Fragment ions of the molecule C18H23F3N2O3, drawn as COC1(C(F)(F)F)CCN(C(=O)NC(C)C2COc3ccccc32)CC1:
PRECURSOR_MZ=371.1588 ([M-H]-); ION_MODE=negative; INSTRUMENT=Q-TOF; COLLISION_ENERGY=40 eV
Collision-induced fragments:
119.051; 100 <C8H7O-> / 130.046; 44 <C6H6F2N-> / 130.050; 21 / 133.068; 38
CCS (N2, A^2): 184.7
